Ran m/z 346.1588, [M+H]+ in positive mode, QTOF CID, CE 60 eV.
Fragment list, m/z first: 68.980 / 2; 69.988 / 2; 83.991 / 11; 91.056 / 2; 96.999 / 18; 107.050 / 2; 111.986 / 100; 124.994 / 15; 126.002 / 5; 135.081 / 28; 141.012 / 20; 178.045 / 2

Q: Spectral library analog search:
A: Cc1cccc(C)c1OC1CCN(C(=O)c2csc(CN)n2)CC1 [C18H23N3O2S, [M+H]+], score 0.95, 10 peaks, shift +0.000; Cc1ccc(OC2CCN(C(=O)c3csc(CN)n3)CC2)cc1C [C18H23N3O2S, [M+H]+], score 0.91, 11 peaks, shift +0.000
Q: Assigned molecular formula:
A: C18H23N3O2S
Q: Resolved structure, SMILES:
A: C(=O)(c1csc(CN)n1)N1CCC(Oc2cc(C)ccc2C)CC1
Q: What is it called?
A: 1-{4-[4-(2,5-dimethylphenoxy)piperidine-1-carbonyl]-1,3-thiazol-2-yl}methanamine
